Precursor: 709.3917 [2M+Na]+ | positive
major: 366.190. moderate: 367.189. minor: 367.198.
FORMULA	C18H25N5O2
INSTRUMENT	Bruker timsTOF Pro 2
COLLISION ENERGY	20 eV
CCS	283.2
